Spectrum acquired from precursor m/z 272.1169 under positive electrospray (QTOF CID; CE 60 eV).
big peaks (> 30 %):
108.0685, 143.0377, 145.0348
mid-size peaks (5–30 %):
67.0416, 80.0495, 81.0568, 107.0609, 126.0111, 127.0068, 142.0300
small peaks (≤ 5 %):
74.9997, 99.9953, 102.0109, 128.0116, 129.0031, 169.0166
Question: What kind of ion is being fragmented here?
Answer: [M+H]+
Question: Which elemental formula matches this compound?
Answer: C12H18ClN3O2
Question: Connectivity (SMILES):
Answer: Cc1nccc(NC(=O)NC(CO)C(C)C)c1Cl
